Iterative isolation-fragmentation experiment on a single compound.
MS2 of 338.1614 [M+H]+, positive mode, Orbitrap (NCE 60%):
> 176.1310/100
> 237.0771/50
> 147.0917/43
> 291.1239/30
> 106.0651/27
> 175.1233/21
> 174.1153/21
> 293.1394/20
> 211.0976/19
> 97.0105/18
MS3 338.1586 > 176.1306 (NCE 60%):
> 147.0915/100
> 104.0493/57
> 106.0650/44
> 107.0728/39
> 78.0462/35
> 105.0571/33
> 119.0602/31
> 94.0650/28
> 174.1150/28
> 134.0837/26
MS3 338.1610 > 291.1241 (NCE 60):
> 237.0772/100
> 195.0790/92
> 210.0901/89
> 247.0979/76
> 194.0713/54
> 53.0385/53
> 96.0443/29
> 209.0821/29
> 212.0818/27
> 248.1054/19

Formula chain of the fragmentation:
C18H20N5O2+ -(CH5NO)-> C17H15N4O+
1. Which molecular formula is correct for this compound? C18H19N5O2
2. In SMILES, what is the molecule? NC1(C(=O)Nc2ccc3nc(-c4ccccn4)[nH]c3c2)CCOCC1
